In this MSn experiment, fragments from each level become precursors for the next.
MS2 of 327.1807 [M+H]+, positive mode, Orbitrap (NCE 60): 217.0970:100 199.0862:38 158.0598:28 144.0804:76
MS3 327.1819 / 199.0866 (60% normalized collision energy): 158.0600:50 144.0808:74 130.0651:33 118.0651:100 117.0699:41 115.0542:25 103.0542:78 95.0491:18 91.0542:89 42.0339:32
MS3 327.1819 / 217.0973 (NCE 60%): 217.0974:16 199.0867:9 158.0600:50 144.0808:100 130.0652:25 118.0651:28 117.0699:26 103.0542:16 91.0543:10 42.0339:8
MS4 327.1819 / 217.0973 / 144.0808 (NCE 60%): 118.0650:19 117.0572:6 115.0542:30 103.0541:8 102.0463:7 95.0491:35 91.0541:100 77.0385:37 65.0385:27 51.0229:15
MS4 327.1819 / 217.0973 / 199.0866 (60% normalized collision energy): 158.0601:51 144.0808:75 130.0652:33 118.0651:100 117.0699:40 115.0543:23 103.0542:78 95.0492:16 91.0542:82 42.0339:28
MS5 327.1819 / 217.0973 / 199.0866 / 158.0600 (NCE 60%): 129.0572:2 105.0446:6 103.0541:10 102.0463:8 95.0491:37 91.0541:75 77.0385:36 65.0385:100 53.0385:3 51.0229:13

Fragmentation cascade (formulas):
C18H23N4O2+, minus C6H12N2O gives C12H11N2O+
Formula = C18H22N4O2
Smiles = Cc1cccc(-c2nc(C(=O)N3CC(=O)N(C)C(C)C3)c(C)[nH]2)c1
Name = 1,6-dimethyl-4-[5-methyl-2-(3-methylphenyl)-1H-imidazole-4-carbonyl]piperazin-2-one
